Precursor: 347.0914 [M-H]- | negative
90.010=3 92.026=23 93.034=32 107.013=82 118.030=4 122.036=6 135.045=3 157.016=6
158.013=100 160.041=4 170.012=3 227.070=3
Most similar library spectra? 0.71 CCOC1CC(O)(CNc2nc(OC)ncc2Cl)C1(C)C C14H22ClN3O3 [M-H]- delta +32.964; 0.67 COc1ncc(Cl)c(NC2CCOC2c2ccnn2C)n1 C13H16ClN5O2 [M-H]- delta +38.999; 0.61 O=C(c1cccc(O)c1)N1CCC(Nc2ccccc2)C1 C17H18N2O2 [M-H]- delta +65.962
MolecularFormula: C16H17ClN4O3
Groups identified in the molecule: amide, phenol, methoxy, benzene ring, piperazine, pyrimidine, aryl chloride
Output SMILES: c1(C(=O)N2CCN(c3nc(OC)ncc3Cl)CC2)ccc(O)cc1
Instrument: Bruker timsTOF Pro 2
Which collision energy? 60 eV
Collision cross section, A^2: 188.2
